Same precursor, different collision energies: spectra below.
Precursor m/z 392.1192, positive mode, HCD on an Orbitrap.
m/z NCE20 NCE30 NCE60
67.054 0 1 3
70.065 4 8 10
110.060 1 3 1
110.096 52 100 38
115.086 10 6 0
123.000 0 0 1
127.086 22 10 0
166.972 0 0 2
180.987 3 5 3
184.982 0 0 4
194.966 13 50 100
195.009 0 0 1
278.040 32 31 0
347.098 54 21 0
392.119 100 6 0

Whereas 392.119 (C19H23ClN3O2S+) is the most intense fragment under gentle conditions, 194.966 (C9H4ClOS+) prevails under harsh ones.
Adduct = [M+H]+
Fragments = 347.098 C18H20ClN2OS+; 278.040 C14H13ClNOS+; 194.966 C9H4ClOS+; 127.086 C6H11N2O+; 110.096 C7H12N+
Formula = C19H22ClN3O2S
Smiles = NC(=O)C1CCCN1C1CCN(C(=O)c2cc3c(Cl)cccc3s2)CC1
